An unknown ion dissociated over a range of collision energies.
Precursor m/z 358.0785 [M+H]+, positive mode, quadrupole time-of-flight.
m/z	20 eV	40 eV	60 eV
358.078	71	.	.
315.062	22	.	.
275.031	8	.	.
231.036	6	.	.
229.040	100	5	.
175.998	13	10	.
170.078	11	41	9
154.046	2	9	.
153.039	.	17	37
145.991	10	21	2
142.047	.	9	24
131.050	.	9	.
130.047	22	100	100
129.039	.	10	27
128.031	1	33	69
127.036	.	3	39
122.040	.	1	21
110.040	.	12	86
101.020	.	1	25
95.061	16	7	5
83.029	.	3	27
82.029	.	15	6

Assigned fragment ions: 142.047 C7H6F2N+; 130.047 C6H6F2N+; 128.031 C6H4F2N+; 122.040 C7H5FN+; 110.040 C6H5FN+. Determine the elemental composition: C13H13F2N5O3S. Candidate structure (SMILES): O=C(CS(=O)(=O)Cc1nnnn1C1CC1)Nc1ccc(F)cc1F.
